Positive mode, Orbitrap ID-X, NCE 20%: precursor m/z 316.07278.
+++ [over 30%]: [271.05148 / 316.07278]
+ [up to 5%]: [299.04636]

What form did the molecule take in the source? [M+H]+
Candidate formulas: C9H18ClN3O5S (-0.2 ppm), C13H12F3N3OS (+0.6 ppm), C9H14N7O2PS (-3.9 ppm), C11H17F3NO2PS (-4.7 ppm); 33 CHNOPSFCl formulas within 5 ppm
Composition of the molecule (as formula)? C13H12F3N3OS
Peak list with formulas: 271.05148 C12H10F3N2S+
In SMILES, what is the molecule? NC(=O)C1CCCN1c1nc2c(C(F)(F)F)cccc2s1
What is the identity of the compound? 1-[4-(trifluoromethyl)-1,3-benzothiazol-2-yl]pyrrolidine-2-carboxamide
